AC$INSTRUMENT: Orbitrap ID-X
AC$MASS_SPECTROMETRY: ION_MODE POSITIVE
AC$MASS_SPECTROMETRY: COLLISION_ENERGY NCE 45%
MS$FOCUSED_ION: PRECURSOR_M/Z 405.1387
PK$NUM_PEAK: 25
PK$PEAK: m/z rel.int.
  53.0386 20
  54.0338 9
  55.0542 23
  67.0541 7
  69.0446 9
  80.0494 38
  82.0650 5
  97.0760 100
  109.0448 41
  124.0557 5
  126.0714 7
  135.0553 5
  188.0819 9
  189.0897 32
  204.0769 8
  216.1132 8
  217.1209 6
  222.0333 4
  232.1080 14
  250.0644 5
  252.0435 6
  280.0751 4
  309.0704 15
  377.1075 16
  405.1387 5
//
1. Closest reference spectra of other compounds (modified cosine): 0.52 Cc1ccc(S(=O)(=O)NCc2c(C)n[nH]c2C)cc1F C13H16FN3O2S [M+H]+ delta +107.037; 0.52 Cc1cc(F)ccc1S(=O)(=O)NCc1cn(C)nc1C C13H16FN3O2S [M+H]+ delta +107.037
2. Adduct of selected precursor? [M+H]+
3. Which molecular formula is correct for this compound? C19H21FN4O3S
4. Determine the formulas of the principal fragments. 377.1075 C17H18FN4O3S+, 189.0897 C10H11N3O+, 188.0819 C10H10N3O+, 109.0448 C7H6F+, 97.0760 C5H9N2+, 69.0446 C3H5N2+, 55.0542 C4H7+, 53.0386 C4H5+
5. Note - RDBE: 11
6. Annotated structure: Cc1[nH]c(-c2nnc(C3CCC3)o2)c(C)c1S(=O)(=O)NCc1ccccc1F
7. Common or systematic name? 5-(5-CYCLOBUTYL-1,3,4-OXADIAZOL-2-YL)-N-[(2-FLUOROPHENYL)METHYL]-2,4-DIMETHYL-1H-PYRROLE-3-SULFONAMIDE
